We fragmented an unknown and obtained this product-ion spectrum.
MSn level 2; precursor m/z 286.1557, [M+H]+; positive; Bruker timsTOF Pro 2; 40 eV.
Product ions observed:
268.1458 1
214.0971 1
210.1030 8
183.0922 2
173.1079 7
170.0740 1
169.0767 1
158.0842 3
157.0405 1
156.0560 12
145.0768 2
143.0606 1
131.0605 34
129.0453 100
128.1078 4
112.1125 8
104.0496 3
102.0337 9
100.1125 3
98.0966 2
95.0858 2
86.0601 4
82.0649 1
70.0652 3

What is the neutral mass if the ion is [M+H]+? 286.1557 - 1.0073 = 285.1484 Da.
Formula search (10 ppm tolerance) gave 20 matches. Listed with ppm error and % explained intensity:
C7H21FN7O2P +2.1 ppm, 93%
C16H19N3O2 +2.4 ppm, 99%
C9H16FN9O +7.9 ppm, 45%
Top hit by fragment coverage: C16H19N3O2 [+2.4 ppm, RDBE 9]
Fragment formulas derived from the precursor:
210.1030 C13H12N3+, loss of C3H8O2
156.0560 C9H6N3+, loss of C7H14O2
131.0605 C8H7N2+, loss of C8H13NO2
129.0453 C8H5N2+, loss of C8H15NO2
112.1125 C7H14N+, loss of C9H6N2O2
Fragment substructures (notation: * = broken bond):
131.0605 *c1cnc2ccccc2n1
129.0453 *c1cnc2ccccc2n1
Identified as CC1COC(C)(C)CN1C(=O)c1cnc2ccccc2n1 (molecular formula C16H19N3O2).
